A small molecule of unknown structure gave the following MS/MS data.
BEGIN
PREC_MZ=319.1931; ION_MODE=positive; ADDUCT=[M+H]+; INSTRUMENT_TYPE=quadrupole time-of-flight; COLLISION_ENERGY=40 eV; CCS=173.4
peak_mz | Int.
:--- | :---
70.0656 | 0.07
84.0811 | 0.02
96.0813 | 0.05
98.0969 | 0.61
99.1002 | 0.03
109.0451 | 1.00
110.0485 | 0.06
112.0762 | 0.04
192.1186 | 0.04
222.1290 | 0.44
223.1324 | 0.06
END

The [M+H]+ assignment implies a neutral mass of 319.1931 - 1.0073 = 318.1858 Da.
formula_candidates=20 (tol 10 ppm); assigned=C17H23FN4O; error=+0.7 ppm; rdbe=8
Fragment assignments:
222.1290 C13H17FNO+, loss of C4H7N3
192.1186 C12H15FN+, loss of C5H9N3O
112.0762 C6H10NO+, loss of C11H14FN3
109.0451 C7H6F+, loss of C10H18N4O; fluorobenzyl
98.0969 C6H12N+, loss of C11H12FN3O
96.0813 C6H10N+, loss of C11H14FN3O
70.0656 C4H8N+, loss of C13H16FN3O
Note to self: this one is Cc1nnc(CN2CCCC(OCc3ccccc3F)C2)n1C, C17H23FN4O.
